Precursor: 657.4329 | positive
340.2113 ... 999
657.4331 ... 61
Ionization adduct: [2M+Na]+
Formula: C17H27N5O
Identify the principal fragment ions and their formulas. 340.2113 C17H27N5NaO+
Instrument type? Bruker timsTOF Pro 2
Collision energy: 20 eV
Collision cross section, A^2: 269.1
